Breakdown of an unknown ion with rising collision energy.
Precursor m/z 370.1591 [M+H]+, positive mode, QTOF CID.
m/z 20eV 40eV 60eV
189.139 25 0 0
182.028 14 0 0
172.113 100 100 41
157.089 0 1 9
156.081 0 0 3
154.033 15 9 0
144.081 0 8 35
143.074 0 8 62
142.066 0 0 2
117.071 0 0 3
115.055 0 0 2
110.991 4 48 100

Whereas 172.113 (C12H14N+) is the most intense fragment under gentle conditions, 110.991 (C5H3OS+) prevails under harsh ones.
1. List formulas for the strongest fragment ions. 189.139 C12H17N2+, 182.028 C8H8NO2S+, 172.113 C12H14N+, 154.033 C7H8NOS+, 144.081 C10H10N+, 143.074 C10H9N+, 110.991 C5H3OS+
2. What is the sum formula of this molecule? C20H23N3O2S
3. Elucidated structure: CCc1cccc2c(CCNC(=O)C(C)NC(=O)c3cccs3)c[nH]c12
